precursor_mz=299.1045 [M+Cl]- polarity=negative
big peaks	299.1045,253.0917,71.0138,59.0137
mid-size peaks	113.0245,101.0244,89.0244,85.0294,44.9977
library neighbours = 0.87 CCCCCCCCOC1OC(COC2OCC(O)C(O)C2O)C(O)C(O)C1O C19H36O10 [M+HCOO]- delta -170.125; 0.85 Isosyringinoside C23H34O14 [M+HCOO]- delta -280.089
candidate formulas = C16H21FS (+1.1 ppm), C8H17FN6O3 (+1.8 ppm), C13H22F2OS (-3.2 ppm), C15H20O4 (-4.0 ppm); 6 CHNOPSFCl formulas within 5 ppm
formula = C15H20O4
smiles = CC1=C2C(=CC(C)(CO)C2O)C(=O)C(C)(O)C12CC2
name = (3S,6S,7R)-illudin S
main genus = Omphalotus
instrument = Orbitrap ID-X, MSn scans merged into one pseudo-MS2
collision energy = NCE 15/20/40/60 merged
